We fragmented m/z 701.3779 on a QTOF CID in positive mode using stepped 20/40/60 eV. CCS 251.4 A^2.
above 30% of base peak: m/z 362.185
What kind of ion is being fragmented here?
[2M+Na]+
Neutral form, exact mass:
339.1947
Formula:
C20H25N3O2
